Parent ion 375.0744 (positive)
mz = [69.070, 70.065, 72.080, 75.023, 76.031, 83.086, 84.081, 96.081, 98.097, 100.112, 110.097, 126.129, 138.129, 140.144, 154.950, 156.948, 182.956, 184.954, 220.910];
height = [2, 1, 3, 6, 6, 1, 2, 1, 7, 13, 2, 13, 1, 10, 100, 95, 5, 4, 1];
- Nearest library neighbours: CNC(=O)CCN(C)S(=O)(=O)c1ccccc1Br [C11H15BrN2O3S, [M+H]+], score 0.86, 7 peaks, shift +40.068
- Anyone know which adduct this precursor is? [M+H]+
- Give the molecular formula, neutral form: C15H23BrN2O2S
- Main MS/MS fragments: 154.950 C6H4Br+, 126.129 C8H16N+, 100.112 C6H14N+
- Can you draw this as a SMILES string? CC1CCN(C(C)CNS(=O)(=O)c2cccc(Br)c2)CC1
- Instrument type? Bruker timsTOF Pro 2
- Which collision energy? 60 eV
- Collision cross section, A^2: 178.3
